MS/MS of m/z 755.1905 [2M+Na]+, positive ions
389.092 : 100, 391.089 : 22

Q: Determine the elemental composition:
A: C17H20Cl2N4O
Q: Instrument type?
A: Bruker timsTOF Pro 2
Q: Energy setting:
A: 20 eV
Q: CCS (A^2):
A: 266.5
